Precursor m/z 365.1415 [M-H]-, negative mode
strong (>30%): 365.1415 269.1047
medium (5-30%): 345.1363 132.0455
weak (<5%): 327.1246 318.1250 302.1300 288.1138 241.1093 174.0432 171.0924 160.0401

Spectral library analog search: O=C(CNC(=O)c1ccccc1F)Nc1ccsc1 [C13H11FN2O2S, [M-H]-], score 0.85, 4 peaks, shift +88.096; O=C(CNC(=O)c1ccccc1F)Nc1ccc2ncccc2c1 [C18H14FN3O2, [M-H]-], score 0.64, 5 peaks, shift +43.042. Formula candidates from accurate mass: C20H19FN4O2 (-1.2 ppm), C22H23ClN2O (-3.0 ppm), C15H22N6O3S (+3.7 ppm), C13H24FN4O5P (+5.3 ppm); 84 CHNOPSFCl formulas within 10 ppm. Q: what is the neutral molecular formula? C20H19FN4O2. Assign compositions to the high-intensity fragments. 345.1363 C20H17N4O2-, 269.1047 C14H13N4O2-, 160.0401 C9H6NO2-, 132.0455 C8H6NO-. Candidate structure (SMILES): Cc1nccn1-c1ccccc1CNC(=O)CNC(=O)c1ccccc1F. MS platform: Bruker timsTOF Pro 2. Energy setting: 20 eV. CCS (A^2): 188.7.
